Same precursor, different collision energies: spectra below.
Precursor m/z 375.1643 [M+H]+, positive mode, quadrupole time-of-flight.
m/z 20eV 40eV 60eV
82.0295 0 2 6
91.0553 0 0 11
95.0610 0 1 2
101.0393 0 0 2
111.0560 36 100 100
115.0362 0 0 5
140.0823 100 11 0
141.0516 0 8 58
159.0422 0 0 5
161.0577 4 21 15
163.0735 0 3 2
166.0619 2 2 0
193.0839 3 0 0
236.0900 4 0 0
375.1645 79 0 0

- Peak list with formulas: 161.0577 C8H8F3+; 141.0516 C8H7F2+; 140.0823 C6H10N3O+
- Formula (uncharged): C16H21F3N4O3
- Top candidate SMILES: COC1(C(F)(F)F)CC2CC1CC2NC(=O)N1CC(c2nc(C)no2)C1
